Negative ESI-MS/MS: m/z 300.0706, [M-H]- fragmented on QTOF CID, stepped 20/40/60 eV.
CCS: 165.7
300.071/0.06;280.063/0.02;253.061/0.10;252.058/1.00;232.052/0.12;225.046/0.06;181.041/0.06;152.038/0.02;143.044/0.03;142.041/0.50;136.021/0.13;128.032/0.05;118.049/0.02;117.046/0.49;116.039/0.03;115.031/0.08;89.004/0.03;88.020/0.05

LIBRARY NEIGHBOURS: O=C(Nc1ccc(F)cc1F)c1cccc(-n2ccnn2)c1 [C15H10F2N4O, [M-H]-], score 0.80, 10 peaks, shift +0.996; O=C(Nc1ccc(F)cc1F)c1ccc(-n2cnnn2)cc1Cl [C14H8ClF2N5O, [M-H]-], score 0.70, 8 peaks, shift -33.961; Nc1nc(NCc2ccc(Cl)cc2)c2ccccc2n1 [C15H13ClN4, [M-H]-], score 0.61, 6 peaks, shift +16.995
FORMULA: C14H9F2N5O
FRAGMENTS: 136.021 C7H3FNO-, 128.032 C6H4F2N-
RDBE: 12
SMILES: c1c(F)ccc(NC(=O)c2ccc(-n3cnnn3)cc2)c1F
